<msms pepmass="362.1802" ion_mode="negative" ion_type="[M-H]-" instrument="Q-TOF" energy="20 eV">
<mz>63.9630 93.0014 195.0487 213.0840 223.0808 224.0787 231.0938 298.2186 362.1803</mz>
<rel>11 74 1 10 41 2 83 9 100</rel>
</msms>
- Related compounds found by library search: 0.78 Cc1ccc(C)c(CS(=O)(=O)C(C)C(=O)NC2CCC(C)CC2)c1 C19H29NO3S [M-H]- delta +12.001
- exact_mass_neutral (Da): 363.1868
- Candidate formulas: C20H29NO3S (+1.8 ppm), C15H30ClN5OS (+4.2 ppm), C15H29F4NO2S (+5.4 ppm), C12H28ClF2N5O3 (+7.2 ppm), C15H27F2N5OS (-8.2 ppm); 40 CHNOPSFCl formulas within 10 ppm
- What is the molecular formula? C20H29NO3S
- What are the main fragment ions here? 231.0938 C10H17NO3S-, 223.0808 C12H15O2S-, 93.0014 C2H5O2S-
- List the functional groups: amide; sulfone; benzene ring
- Structure, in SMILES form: CC1CCCCC1NC(=O)C(C)S(=O)(=O)Cc1ccccc1C1CC1
